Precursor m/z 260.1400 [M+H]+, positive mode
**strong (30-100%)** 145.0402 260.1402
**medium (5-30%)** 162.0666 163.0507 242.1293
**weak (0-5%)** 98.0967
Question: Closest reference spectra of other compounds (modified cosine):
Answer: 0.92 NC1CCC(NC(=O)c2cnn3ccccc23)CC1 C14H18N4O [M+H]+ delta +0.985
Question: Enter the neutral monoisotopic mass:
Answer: 259.1321
Question: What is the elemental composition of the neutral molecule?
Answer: C14H17N3O2
Question: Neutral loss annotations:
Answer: H2O (water) to 242.1293
Question: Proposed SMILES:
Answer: O=C(NC1CCCC(O)C1)c1ccc2[nH]cnc2c1
Question: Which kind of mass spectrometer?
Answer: Bruker timsTOF Pro 2
Question: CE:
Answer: 20 eV
Question: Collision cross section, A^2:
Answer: 162.2
